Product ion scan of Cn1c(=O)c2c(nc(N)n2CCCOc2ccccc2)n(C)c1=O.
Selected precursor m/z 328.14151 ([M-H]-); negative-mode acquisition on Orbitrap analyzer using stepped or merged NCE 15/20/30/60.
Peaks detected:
234.09906 100
93.03432 99
206.06801 53
328.14062 22
191.04466 11
193.06017 6
149.04671 4
178.03703 2
136.03894 2
194.06794 2
